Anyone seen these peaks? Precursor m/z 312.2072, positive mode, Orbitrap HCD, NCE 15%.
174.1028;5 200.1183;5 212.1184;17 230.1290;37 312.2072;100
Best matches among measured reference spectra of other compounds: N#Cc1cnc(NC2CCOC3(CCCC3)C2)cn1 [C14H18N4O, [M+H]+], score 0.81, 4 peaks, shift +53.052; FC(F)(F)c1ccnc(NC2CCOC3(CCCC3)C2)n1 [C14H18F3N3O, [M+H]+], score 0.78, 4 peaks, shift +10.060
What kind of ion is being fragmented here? [M+H]+
Q: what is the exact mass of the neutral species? 311.1998
Possible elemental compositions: C11H27ClFN7 (-0.4 ppm), C19H25N3O (+0.5 ppm), C11H29N5O3S (+2.6 ppm), C14H25F4N3 (+4.7 ppm), C17H30NO2P (-4.8 ppm); 7 CHNOPSFCl formulas within 5 ppm
From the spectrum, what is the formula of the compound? C19H25N3O
Which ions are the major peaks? 230.1290 C13H16N3O+; 212.1184 C13H14N3+; 200.1183 C12H14N3+
What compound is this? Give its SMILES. c1ccc(-n2ccnc2)c(CNC2CCOC3(CCCC3)C2)c1
